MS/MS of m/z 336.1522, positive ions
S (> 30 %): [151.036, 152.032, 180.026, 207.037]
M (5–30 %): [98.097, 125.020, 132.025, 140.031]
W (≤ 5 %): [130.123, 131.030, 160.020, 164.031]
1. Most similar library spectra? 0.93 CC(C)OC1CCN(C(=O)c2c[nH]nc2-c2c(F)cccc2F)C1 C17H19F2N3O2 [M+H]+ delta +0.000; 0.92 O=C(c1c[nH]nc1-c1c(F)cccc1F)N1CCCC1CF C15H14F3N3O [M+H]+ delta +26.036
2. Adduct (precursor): [M+H]+
3. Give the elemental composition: C17H19F2N3O2
4. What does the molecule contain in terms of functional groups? amide, methoxy, benzene ring, pyrrolidine, pyrazole, aryl fluoride
5. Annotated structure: COCC1(C)CCN(C(=O)c2c[nH]nc2-c2c(F)cccc2F)C1
6. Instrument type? Bruker timsTOF Pro 2
7. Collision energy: 60 eV
8. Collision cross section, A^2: 172.8
